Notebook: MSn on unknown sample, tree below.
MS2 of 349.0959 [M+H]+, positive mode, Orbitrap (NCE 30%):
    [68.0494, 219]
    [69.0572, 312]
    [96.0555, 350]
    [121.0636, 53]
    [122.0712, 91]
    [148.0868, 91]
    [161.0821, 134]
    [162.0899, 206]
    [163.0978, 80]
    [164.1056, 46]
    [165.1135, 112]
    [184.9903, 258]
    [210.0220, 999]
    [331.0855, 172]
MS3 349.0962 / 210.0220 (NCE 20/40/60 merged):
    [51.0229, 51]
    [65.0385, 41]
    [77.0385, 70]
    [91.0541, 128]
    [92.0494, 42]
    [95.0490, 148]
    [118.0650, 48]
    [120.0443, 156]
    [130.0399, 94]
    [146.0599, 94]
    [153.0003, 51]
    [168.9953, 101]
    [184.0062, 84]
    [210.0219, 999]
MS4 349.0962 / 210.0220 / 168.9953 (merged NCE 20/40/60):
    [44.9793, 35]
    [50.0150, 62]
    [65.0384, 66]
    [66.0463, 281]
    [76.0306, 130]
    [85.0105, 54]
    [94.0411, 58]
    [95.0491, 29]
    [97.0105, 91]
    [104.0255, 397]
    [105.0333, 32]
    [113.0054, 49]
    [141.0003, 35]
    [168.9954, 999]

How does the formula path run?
C15H17N4O4S+, minus C6H9N3O gives C9H8NO3S+, minus C2H3N gives C7H5O3S+
Molecular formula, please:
C15H16N4O4S
Candidate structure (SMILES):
c1(N2CCN(S(=O)(=O)c3ccccc3C(=O)O)CC2)cnccn1
